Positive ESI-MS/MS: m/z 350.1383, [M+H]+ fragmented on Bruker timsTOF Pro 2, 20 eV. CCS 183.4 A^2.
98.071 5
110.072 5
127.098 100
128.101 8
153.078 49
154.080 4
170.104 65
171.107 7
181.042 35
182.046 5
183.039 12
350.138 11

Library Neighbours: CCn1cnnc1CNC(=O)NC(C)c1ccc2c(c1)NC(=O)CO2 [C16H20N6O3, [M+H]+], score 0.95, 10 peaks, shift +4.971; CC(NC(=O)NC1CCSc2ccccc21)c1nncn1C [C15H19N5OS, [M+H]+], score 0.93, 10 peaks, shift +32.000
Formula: C16H20ClN5O2
Fragments: 181.042 C10H10ClO+; 170.104 C6H12N5O+; 153.078 C6H9N4O+; 127.098 C5H11N4+; 110.072 C5H8N3+; 98.071 C4H8N3+
Smiles: CCn1cnnc1CNC(=O)NC1CCCOc2cc(Cl)ccc21
Name: 1-(8-chloro-2,3,4,5-tetrahydro-1-benzoxepin-5-yl)-3-[(4-ethyl-4H-1,2,4-triazol-3-yl)methyl]urea
